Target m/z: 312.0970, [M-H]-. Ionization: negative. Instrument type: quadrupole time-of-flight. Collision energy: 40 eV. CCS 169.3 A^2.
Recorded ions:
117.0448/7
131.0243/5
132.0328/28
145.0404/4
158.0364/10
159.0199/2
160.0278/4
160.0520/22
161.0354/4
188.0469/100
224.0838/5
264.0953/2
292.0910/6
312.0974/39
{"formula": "C14H14F3N3O2", "smiles": "CC1(CC(F)(F)F)CN(C(=O)c2c[nH]nc2-c2ccoc2)C1"}
